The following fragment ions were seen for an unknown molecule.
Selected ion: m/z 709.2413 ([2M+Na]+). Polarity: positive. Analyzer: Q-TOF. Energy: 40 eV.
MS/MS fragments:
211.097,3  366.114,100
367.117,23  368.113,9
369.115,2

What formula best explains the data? C19H21NO3S. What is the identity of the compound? 2-methyl-N-[3-(phenylmethanesulfonylmethyl)phenyl]cyclopropane-1-carboxamide. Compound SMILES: CC1CC1C(=O)Nc1cccc(CS(=O)(=O)Cc2ccccc2)c1.
